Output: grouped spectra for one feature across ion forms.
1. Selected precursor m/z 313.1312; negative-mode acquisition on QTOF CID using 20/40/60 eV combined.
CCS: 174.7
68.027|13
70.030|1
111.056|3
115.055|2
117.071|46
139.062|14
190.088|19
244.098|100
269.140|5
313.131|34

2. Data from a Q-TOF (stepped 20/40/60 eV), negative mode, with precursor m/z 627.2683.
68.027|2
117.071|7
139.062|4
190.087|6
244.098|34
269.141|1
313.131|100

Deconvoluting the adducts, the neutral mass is 314.1385 from 313.1312 as [M-H]-; 314.1378 from 627.2683 as [2M-H]-.
Q: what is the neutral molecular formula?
C16H18N4O3
Main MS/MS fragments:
from the [M-H]- precursor, 244.098 C14H14NO3-; 190.088 C11H12NO2-; 139.062 C5H7N4O-; 117.071 C9H9-; 68.027 C2H2N3-
Compound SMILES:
C1C(c2ccccc2)C(C(=O)O)CN1C(=O)CCn1ccnn1
